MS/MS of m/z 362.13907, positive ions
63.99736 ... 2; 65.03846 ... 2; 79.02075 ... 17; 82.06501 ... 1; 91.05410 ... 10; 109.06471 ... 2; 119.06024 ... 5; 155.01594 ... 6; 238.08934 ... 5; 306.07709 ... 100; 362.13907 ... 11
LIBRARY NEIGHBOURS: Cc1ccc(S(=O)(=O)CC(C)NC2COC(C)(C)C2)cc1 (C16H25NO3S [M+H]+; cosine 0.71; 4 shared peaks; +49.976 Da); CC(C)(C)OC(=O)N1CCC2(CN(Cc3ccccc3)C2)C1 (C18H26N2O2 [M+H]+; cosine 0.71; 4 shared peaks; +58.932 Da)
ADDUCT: [M+Na]+
FORMULA: C17H25NO4S
FRAGMENTS: 306.07709 C13H17NNaO4S+; 155.01594 C7H7O2S+; 91.05410 C7H7+
SMILES: C=CC(C)C(NS(=O)(=O)c1ccc(C)cc1)C(=O)OC(C)(C)C
INSTRUMENT: Orbitrap ID-X, MSn scans merged into one pseudo-MS2
COLLISION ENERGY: NCE 15/20/40/60 merged
